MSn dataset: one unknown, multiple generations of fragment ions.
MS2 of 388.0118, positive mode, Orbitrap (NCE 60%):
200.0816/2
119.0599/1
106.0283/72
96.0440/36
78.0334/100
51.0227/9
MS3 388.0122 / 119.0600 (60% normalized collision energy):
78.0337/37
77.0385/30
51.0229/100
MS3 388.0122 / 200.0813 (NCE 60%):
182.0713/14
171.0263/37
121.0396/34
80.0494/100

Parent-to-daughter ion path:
C17H15BrN3OS+, minus C6H5BrS gives C11H10N3O+
1. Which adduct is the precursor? [M+H]+
2. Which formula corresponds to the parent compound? C17H14BrN3OS
3. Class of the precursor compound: Thioethers / Aryl thioethers
4. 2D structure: Cc1nn(C(=O)c2cccnc2)c(C)c1Sc1ccc(Br)cc1
